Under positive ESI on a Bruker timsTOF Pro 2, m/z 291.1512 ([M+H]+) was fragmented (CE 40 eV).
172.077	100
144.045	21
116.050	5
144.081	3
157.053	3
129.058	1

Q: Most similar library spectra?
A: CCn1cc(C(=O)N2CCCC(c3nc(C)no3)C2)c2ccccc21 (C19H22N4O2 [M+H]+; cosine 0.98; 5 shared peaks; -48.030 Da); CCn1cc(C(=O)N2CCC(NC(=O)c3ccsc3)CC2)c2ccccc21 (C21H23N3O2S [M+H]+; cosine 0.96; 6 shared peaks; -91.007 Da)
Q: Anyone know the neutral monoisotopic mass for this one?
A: 290.1431
Q: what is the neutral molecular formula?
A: C16H19FN2O2
Q: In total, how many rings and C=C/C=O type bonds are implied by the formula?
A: 8
Q: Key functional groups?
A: amide, alcohol, benzene ring, indole, pyrrolidine
Q: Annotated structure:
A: O=C(c1cn(CC)c2ccccc12)N1CC(F)CC1CO
Q: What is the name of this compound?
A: [(2S,4S)-1-(1-ethyl-1H-indole-3-carbonyl)-4-fluoropyrrolidin-2-yl]methanol
